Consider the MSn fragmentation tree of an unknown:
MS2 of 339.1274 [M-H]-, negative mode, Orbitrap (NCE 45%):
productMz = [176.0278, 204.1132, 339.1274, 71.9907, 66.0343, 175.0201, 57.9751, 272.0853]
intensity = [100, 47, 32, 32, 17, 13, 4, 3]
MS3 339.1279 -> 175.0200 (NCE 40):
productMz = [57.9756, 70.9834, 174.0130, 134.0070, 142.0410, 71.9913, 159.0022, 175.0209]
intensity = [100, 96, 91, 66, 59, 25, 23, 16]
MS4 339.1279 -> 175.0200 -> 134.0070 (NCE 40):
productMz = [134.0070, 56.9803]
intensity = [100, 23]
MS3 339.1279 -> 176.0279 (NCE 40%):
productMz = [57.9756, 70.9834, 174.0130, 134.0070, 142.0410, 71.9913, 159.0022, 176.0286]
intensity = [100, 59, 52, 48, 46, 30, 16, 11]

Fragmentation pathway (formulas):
C18H19N4OS- -(C10H13NO)-> C8H6N3S-
FORMULA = C18H20N4OS
SMILES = N(C(=O)C(CC(C)C)n1cccc1)c1nc(-c2cccnc2)cs1
